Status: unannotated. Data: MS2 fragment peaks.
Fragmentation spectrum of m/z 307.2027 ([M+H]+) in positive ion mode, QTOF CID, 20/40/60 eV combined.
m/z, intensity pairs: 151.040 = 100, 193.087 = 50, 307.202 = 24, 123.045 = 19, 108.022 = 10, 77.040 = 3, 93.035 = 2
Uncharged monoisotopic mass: 306.1943. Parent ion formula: C17H27N2O3+. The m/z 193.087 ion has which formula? C11H13O3+. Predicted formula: C17H26N2O3. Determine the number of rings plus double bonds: 6. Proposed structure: CNCC1CCN(C(=O)c2ccc(OC(C)C)c(OC)c2)C1.
